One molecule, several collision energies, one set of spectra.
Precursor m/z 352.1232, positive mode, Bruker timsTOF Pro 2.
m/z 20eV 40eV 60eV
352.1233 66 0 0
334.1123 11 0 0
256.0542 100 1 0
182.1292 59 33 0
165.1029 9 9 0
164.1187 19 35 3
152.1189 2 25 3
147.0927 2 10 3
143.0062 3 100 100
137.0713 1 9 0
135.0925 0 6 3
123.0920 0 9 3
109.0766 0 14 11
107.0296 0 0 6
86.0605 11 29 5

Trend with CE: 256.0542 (C12H12ClFNO2+) dominant early, 143.0062 (C7H5ClF+) dominant late.
Q: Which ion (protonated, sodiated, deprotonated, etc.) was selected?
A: [M+H]+
Q: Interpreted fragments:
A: 334.1123 C17H18ClFN3O+, 256.0542 C12H12ClFNO2+, 182.1292 C9H16N3O+, 164.1187 C9H14N3+, 143.0062 C7H5ClF+, 86.0605 C4H8NO+
Q: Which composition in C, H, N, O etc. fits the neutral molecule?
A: C17H19ClFN3O2
Q: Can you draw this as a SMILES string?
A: n1c(C)c(C2OCCC2NC(=O)Cc2c(F)cccc2Cl)cn1C
